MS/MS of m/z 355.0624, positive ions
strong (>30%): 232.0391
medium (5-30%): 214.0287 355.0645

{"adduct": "[M+H]+", "neutral_mass": "354.0553", "formula": "C14H15ClN4O3S", "smiles": "Cc1ccc(Cl)cc1NC(=O)c1cc2n(n1)CCN(C)S2(=O)=O", "instrument": "Orbitrap ID-X", "collision_energy": "20% (normalized)"}
